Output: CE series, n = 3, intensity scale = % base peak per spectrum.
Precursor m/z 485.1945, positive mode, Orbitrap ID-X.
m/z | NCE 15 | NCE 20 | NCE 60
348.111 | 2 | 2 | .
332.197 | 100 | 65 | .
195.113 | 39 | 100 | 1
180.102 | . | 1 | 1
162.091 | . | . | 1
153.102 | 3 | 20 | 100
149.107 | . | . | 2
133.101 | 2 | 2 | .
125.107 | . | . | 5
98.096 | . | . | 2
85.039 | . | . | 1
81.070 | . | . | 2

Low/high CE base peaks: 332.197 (C18H26N3O3+) / 153.102 (C8H13N2O+).
- Selected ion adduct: [M+H]+
- Exercise: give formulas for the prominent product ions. 332.197 C18H26N3O3+; 195.113 C10H15N2O2+; 153.102 C8H13N2O+
- Molecular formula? C25H29ClN4O4
- Structural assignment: CCOc1ccc(NC(=O)CC2C(=O)NC3CCCCC3N2C(=O)Nc2cccc(Cl)c2)cc1
